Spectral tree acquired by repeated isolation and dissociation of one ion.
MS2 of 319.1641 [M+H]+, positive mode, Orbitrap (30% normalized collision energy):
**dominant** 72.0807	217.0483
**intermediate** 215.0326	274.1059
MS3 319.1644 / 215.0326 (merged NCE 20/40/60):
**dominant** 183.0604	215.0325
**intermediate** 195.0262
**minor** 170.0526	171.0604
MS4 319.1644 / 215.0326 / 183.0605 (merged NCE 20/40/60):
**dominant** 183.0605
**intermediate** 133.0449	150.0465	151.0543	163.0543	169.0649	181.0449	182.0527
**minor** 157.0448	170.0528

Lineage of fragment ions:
C18H24FN2S+, minus C5H16N2 gives C13H8FS+, minus S gives C13H8F+
Which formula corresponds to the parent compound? C18H23FN2S
Structure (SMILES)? c1(F)ccccc1Sc1ccccc1CN(C)CCN(C)C
